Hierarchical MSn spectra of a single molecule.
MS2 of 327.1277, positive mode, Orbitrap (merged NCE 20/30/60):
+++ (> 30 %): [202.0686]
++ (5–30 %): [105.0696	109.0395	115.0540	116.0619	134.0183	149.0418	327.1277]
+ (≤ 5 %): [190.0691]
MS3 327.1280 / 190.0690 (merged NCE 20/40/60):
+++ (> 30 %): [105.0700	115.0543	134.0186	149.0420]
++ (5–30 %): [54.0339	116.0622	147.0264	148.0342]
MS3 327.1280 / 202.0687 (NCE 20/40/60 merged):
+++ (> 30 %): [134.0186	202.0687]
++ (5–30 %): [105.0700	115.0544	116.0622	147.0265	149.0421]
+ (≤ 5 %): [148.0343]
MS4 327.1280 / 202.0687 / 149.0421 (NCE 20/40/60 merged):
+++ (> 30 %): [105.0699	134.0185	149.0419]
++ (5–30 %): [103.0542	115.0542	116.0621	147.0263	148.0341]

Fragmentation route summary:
C17H19N4OS+, minus C6H7N3O gives C11H12NS+
C17H19N4OS+, minus C5H7N3O gives C12H12NS+, minus C3H3N gives C9H9S+
adduct: [M+H]+
formula: C17H18N4OS
smiles: s1c(CCNC(=O)c2ccnn2C)nc(-c2ccccc2)c1C
